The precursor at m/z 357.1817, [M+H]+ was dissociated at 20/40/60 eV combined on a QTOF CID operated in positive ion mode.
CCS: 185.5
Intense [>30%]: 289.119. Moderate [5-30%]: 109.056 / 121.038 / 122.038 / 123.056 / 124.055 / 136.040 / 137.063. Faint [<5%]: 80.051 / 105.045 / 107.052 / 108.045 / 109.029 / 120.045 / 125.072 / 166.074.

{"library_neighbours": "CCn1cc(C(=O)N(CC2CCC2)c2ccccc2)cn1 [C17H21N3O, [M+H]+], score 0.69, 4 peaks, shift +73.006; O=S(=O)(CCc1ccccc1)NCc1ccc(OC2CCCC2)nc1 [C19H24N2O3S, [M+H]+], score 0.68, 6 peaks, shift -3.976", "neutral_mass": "356.1736", "formula": "C20H24N2O4", "precursor_ion": "C20H25N2O4+", "smiles": "COc1ccccc1OCC(=O)NCc1ccnc(OC2CCCC2)c1"}
